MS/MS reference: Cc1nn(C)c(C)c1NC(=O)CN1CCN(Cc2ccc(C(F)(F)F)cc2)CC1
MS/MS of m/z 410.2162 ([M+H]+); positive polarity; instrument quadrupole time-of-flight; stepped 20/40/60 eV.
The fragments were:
410.217 <100> <C20H27F3N5O+>,
257.126 <68> <C13H16F3N2+>,
159.042 <43> <C8H6F3+>,
214.084 <30> <C11H11F3N+>,
70.065 <11> <C4H8N+>,
98.084 <11> <C5H10N2+>,
99.092 <5> <C5H11N2+>,
97.076 <3> <C5H9N2+>
